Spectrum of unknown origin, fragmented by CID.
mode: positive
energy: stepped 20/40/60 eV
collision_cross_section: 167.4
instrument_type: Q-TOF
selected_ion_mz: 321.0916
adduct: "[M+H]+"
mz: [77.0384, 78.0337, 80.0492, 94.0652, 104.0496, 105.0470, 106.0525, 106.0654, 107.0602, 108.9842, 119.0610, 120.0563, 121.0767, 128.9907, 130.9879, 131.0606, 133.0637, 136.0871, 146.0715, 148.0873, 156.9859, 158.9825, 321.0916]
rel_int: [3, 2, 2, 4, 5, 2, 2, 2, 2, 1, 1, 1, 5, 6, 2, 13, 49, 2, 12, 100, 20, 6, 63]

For [M+H]+ the neutral molecule weighs 321.0916 - 1.0073 = 320.0843.
Mass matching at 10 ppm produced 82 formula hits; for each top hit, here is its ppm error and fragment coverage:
C10H11F3N6O3 -0.5 ppm, 97%
C15H14ClFN4O +1.0 ppm, 97%
C14H14FN4O2P +1.5 ppm, 97%
C11H15F2N4O3P -2.1 ppm, 100%
C12H15ClF2N4O2 -2.6 ppm, 100%
The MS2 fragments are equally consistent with C15H14ClFN4O and with C11H15F2N4O3P; C15H14ClFN4O is the formula (+1.0 ppm, RDBE 10).
Interpreting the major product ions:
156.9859 C7H3ClFO+, loss of C8H12N4
148.0873 C8H10N3+, loss of C7H5ClFNO
146.0715 C8H8N3+, loss of C7H7ClFNO
131.0606 C8H7N2+, loss of C7H8ClFN2O
128.9907 C6H3ClF+, loss of C9H12N4O
104.0496 C7H6N+, loss of C8H9ClFN3O
77.0384 C6H5+, loss of C9H10ClFN4O; phenyl
Bond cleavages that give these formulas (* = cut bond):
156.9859 *C(=O)c1c(F)cccc1Cl
146.0715 *c1ccc(C2CCCN2*)nn1
128.9907 *c1c(F)cccc1Cl
The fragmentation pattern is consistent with Nc1ccc(C2CCCN2C(=O)c2c(F)cccc2Cl)nn1, formula C15H14ClFN4O.
